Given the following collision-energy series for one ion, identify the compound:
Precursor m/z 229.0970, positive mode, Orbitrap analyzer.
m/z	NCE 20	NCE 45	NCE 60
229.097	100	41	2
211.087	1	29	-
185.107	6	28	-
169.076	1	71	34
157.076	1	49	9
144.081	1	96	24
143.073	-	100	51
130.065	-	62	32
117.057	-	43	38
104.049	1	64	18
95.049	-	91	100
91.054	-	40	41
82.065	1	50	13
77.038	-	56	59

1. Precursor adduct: [M+H]+
2. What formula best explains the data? C13H12N2O2
3. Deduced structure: c1cccc(-n2ncc(C(=O)O)c2C2CC2)c1
